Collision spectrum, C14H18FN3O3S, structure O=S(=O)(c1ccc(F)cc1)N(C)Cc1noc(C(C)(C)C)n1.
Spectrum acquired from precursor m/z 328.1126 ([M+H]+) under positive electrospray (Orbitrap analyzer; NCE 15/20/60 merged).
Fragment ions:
# Mass	norm. int.
75.0227	3
95.0294	4
111.0439	3
113.0395	53
123.0352	59
158.9910	34
202.0332	100
328.1130	9
